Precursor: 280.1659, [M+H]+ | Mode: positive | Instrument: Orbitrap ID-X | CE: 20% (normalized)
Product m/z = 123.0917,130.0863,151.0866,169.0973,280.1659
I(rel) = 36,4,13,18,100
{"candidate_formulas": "C14H21N3O3 (+1.2 ppm), C12H23F2N3S (+2.0 ppm), C11H22FN3O4 (-2.9 ppm), C9H22ClN7O (+4.3 ppm), C12H26NO4P (-4.7 ppm); 6 CHNOPSFCl formulas within 5 ppm", "formula": "C14H21N3O3", "fragments": "151.0866 C8H11N2O+, 130.0863 C6H12NO2+, 123.0917 C7H11N2+", "smiles": "Cc1nn(C)c(C)c1CC(=O)N(CC(=O)O)CC1CC1"}
